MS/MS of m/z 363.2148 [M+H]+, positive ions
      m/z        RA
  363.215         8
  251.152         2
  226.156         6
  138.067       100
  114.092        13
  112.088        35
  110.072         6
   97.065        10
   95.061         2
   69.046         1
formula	C17H26N6O3
fragments	138.067 C6H8N3O+, 114.092 C6H12NO+, 112.088 C5H10N3+
groups	urea, pyrazole
smiles	Cc1cc(NC(=O)NC(c2nc(C(C)C)no2)C2CCOCC2)nn1C
name	3-(1,5-dimethyl-1H-pyrazol-3-yl)-1-[(oxan-4-yl)[3-(propan-2-yl)-1,2,4-oxadiazol-5-yl]methyl]urea
instrument	Bruker timsTOF Pro 2
collision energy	stepped 20/40/60 eV
ccs	193.1
